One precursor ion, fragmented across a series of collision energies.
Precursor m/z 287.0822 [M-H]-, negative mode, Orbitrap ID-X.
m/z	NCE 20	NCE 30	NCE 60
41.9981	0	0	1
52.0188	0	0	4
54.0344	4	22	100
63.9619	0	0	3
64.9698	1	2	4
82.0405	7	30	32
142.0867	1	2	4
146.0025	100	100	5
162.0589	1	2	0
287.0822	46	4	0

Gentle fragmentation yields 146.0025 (C3H4N3O2S-) as the main ion, while stronger fragmentation makes 54.0344 (C3H4N-) the main ion.
Q: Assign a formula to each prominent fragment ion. 146.0025 C3H4N3O2S-; 82.0405 C3H4N3-; 54.0344 C3H4N-. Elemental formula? C10H16N4O4S. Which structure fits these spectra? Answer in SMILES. Cn1nncc1S(=O)(=O)N1CCC(C)(C)C1C(=O)O.
